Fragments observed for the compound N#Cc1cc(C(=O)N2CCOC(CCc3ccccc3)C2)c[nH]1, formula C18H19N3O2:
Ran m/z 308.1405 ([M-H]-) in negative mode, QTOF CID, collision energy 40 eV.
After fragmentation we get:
intense (>30%):
90.022 [C5H2N2-] 91.030 [C5H3N2-] 118.018 [C6H2N2O-] 146.035 [C7H4N3O-] 308.141 [C18H18N3O2-]
moderate (5-30%):
132.033 [C7H4N2O-] 172.052 [C9H6N3O-] 174.068 [C9H8N3O-]
Ion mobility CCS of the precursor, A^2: 178.4
